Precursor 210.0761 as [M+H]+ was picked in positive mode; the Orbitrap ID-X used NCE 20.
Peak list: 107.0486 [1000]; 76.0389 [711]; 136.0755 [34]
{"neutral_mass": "209.0688", "precursor_ion": "C10H12NO4+", "fragments": "136.0755 C8H10NO+; 107.0486 C7H7O+; 76.0389 C2H6NO2+", "diagnostic_ions": "107.0486 = hydroxybenzyl", "formula": "C10H11NO4", "rdbe": "6", "class": "Organic acids and derivatives / Carboxylic acids and derivatives", "groups": "carboxylic acid; amide; phenol; benzene ring", "smiles": "O=C(O)CNC(=O)Cc1ccc(O)cc1", "name": "4-Hydroxyphenylacetylglycine"}
